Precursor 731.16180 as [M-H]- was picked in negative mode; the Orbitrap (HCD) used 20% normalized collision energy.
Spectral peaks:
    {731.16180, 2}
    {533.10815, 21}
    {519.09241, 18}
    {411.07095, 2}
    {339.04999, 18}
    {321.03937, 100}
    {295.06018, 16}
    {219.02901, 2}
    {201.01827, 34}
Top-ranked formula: C37H32O16
What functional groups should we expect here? carboxylic acid; ester; phenol; methoxy; benzene ring
Structure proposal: COC(=O)C(Cc1ccc(O)c(O)c1)OC(=O)C=Cc1ccc(O)c2c1C(C(=O)OC(Cc1ccc(O)c(O)c1)C(=O)O)C(c1ccc(O)c(O)c1)O2
Best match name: 9'-Methyl lithospermate B
